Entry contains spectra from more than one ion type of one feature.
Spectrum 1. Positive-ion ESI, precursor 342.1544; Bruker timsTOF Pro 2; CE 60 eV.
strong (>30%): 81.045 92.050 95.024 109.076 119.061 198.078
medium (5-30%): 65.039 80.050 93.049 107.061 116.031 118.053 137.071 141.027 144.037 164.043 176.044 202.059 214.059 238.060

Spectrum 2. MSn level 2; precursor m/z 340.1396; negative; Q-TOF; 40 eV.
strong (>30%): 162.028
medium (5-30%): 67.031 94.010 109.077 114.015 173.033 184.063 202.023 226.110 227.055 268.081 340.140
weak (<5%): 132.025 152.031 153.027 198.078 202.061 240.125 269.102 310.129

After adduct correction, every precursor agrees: 341.1471 from 342.1544 as [M+H]+; 341.1469 from 340.1396 as [M-H]-.
Question: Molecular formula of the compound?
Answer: C15H18F3N5O
Question: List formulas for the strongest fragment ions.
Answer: from the [M+H]+ precursor, 198.078 C10H8N5+, 119.061 C7H7N2+, 109.076 C6H9N2+, 95.024 C4H3N2O+, 92.050 C6H6N+
Question: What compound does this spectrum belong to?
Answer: N-[(2S,3S)-2-[1-(propan-2-yl)-1H-pyrazol-5-yl]oxolan-3-yl]-6-(trifluoromethyl)pyridazin-3-amine
Question: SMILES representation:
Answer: CC(C)n1nccc1C1OCCC1Nc1ccc(C(F)(F)F)nn1
